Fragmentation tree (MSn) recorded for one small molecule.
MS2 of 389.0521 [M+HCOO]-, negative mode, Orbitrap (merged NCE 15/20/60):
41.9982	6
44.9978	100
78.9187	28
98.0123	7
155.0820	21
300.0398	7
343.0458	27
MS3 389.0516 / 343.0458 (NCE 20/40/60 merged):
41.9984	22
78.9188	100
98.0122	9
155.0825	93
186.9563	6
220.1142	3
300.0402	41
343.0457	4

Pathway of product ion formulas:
C15H19BrFN2O4-, minus CH2O2 gives C14H17BrFN2O2-
Q: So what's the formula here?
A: C14H18BrFN2O2
Q: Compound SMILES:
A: Cc1c(Br)cc(F)cc1C(=O)N(CC(N)=O)CC(C)C
